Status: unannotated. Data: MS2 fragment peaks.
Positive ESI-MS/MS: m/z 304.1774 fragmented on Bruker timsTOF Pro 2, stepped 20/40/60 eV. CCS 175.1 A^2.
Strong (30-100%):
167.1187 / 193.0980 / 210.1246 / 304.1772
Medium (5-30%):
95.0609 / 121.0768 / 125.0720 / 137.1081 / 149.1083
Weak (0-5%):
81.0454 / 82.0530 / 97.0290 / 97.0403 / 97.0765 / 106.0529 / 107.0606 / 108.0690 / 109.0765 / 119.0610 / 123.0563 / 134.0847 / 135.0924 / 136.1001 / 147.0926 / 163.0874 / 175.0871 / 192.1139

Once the [M+H]+ adduct is accounted for, M = 304.1774 - 1.0073 = 303.1701 Da.
Tolerance 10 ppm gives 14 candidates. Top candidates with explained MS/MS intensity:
C12H22FN5O3 -1.8 ppm, 80%
C15H21N5O2 +2.0 ppm, 100%
C10H22ClN9 +4.8 ppm, 80%
C15H21N5O2 accounts for m/z 167.1187 as C9H15N2O+, something the runner-up C10H22ClN9 cannot do.
The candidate C15H21N5O2 wins on explained fragment intensity; error +2.0 ppm, RDBE 8.
Proposed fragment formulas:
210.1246 C10H16N3O2+, loss of C5H6N2
193.0980 C10H13N2O2+, loss of C5H9N3
167.1187 C9H15N2O+, loss of C6H7N3O
149.1083 C9H13N2+, loss of C6H9N3O2
137.1081 C8H13N2+, loss of C7H9N3O2
136.1001 C8H12N2+, loss of C7H10N3O2
125.0720 C6H9N2O+, loss of C9H13N3O
121.0768 C7H9N2+, loss of C8H13N3O2
95.0609 C5H7N2+, loss of C10H15N3O2
Structural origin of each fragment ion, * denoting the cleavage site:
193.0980 *C(=O)C1CCOC1c1nccn1CC
167.1187 *C1CCOC1c1nccn1CC
125.0720 *OC(*)c1nccn1CC
Spectrum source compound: CCn1ccnc1C1OCCC1C(=O)NC(C)c1cn[nH]c1, C15H21N5O2.
